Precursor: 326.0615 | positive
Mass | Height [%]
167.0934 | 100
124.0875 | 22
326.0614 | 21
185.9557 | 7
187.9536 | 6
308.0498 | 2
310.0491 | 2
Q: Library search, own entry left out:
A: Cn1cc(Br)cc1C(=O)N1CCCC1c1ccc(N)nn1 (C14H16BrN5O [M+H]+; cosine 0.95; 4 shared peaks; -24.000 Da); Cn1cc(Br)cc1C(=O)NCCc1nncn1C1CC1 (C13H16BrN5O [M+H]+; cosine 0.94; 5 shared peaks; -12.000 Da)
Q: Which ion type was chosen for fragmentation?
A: [M+H]+
Q: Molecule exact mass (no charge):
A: 325.0538
Q: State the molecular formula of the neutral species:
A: C12H16BrN5O
Q: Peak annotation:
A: 185.9557 C6H5BrNO+; 167.0934 C7H11N4O+; 124.0875 C6H10N3+
Q: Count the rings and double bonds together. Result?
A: 7
Q: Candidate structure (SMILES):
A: CCn1cnnc1CCNC(=O)c1cc(Br)cn1C
Q: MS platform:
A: Bruker timsTOF Pro 2
Q: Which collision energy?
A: 20 eV
Q: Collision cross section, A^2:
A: 169.6
